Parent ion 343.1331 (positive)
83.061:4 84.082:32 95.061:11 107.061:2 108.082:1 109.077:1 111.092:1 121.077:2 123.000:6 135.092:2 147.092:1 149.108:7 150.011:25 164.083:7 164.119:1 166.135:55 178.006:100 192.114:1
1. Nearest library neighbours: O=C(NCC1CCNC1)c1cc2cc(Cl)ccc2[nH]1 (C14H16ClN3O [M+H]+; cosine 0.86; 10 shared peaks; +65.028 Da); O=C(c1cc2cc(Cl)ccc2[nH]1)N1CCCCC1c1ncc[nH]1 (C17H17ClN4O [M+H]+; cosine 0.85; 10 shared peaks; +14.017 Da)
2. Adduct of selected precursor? [M+H]+
3. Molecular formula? C18H19ClN4O
4. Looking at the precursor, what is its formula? C18H20ClN4O+
5. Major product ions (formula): 178.006 C9H5ClNO+, 166.135 C9H16N3+, 84.082 C5H10N+
6. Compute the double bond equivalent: 11
7. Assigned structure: Cn1cc(C2CCN(C(=O)c3[nH]c4ccccc4c3Cl)CC2)cn1
8. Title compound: 3-chloro-2-[4-(1-methyl-1H-pyrazol-4-yl)piperidine-1-carbonyl]-1H-indole
9. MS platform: Bruker timsTOF Pro 2
10. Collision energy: 40 eV
11. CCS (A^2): 182.3
